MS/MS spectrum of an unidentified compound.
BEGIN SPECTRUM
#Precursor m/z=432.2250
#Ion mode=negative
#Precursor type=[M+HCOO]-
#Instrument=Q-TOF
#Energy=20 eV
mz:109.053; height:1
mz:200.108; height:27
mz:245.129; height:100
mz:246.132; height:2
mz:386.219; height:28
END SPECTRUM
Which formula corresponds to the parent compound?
C20H29N5O3
Q: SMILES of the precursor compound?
COCCn1ccc(NC(=O)NC2CN(Cc3ccccc3)CCC2CO)n1
